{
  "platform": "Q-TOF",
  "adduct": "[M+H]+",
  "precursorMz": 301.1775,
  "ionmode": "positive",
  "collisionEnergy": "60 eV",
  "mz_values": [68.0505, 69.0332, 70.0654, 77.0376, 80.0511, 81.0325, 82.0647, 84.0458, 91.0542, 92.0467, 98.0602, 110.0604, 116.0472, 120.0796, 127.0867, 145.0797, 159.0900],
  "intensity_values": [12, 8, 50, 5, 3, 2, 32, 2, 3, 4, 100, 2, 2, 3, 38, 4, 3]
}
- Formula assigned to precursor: C15H21N6O+
- Deduce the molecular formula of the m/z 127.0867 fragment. C6H11N2O+
- What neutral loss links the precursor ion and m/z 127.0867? C9H10N4
- What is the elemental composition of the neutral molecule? C15H20N6O
- RDB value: 9
- Substructure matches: amide, tertiary amine, benzene ring, pyrrolidine
- Putative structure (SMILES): Cc1cccc(C)c1-n1nnnc1CN1CCC(C(N)=O)C1
